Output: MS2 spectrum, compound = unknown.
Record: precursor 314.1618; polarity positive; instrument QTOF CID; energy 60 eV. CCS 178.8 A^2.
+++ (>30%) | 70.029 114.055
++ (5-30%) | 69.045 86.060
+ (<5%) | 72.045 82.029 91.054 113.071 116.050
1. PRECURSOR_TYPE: [M+H]+
2. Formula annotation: C16H19N5O2
3. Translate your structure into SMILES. c1cccc(-c2cn(C3CN(C(=O)N4CCOCC4)C3)nn2)c1
